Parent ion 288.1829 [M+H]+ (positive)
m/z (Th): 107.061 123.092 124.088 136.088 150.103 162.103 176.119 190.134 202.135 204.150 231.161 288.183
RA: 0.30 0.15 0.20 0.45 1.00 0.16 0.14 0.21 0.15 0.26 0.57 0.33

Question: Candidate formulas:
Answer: C12H22FN5O2 (-0.5 ppm), C7H23ClFN9 (+2.5 ppm), C14H26ClN3O (-2.8 ppm), C15H21N5O (+3.5 ppm), C9H23F2N5O3 (-4.4 ppm); 10 CHNOPSFCl formulas within 10 ppm
Question: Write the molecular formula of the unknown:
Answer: C15H21N5O
Question: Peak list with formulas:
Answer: 150.103 C8H12N3+, 136.088 C7H10N3+, 107.061 C6H7N2+
Question: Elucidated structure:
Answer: Cc1ncc(C)c(N2CCCC(Cc3noc(C)n3)C2)n1
Question: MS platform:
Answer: Bruker timsTOF Pro 2
Question: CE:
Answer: 40 eV
Question: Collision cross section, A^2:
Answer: 168.0
